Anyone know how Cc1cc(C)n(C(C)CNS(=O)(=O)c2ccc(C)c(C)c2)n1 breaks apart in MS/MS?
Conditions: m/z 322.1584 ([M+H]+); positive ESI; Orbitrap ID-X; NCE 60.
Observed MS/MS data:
#Product m/z	abundance	ion
56.0492	0.04	C3H6N+
79.0539	0.20
97.0757	0.52	C5H9N2+
103.0539	0.12	C8H7+
105.0695	1.00	C8H9+
123.0801	0.44
133.0757	0.64	C8H9N2+
169.0318	0.04	C8H9O2S+
